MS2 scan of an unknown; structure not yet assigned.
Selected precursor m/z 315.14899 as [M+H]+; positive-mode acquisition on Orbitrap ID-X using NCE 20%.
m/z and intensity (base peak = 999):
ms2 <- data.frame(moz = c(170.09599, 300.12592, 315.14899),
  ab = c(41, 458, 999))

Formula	C21H18N2O
Groups	lactam; aniline nitrogen; benzene ring
Smiles	CN(C)c1ccc(C=C2C(=O)Nc3ccccc32)c2ccccc12
Name	MAZ51
